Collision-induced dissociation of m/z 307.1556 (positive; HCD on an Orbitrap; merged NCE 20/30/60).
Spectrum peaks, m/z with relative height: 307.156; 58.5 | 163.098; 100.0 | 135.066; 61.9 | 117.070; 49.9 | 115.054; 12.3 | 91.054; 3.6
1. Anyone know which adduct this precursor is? [M+H]+
2. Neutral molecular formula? C18H18N4O
3. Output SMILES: CCn1c(NC(=O)C2Cc3ccccc3C2)nc2cccnc21
